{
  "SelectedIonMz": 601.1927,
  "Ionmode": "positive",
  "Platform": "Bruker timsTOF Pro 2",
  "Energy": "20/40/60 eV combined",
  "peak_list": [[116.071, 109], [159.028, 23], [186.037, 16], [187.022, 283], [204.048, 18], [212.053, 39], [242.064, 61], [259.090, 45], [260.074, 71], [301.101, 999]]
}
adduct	[2M+H]+
formula	C16H16N2O2S
fragments	259.090 C14H15N2OS+; 242.064 C14H12NOS+; 212.053 C13H10NS+; 187.022 C11H7OS+
groups	amide; benzene ring; thiophene
smiles	CC(=O)N1CC(NC(=O)c2cscc2-c2ccccc2)C1
